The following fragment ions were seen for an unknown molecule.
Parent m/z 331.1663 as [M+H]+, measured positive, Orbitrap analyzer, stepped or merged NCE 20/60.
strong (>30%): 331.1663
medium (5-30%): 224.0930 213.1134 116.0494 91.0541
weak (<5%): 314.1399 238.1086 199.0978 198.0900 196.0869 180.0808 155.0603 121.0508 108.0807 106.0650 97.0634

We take [M+H]+, so the intact neutral weighs 331.1663 - 1.0073 = 330.1590 Da.
22 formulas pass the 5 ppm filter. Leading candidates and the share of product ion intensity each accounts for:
C15H23FN2O5 -0.2 ppm, 64%
C11H19F5N6 -0.3 ppm, 47%
C19H18N6 -0.8 ppm, 100%
C11H22N8O2S +1.2 ppm, 53%
C16H19FN6O -4.3 ppm, 95%
Given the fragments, C19H18N6 is the most plausible formula (-0.8 ppm; RDBE 14).
Product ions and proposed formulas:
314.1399 C19H16N5+, loss of ammonia (H3N)
238.1086 C13H12N5+, loss of C6H7N
224.0930 C12H10N5+, loss of C7H9N
108.0807 C7H10N+, loss of C12H9N5
106.0650 C7H8N+, loss of C12H11N5
91.0541 C7H7+, loss of C12H12N6
Candidate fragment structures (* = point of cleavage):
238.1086 *c1nc(Nc2ccccc2C)c2cnn(C)c2n1
224.0930 *c1nc(Nc2ccccc2)nc2c1cnn2C
108.0807 *Nc1ccccc1C
106.0650 *Nc1ccccc1C
Conclusion: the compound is Cc1ccccc1Nc1nc(Nc2ccccc2)nc2c1cnn2C, formula C19H18N6.
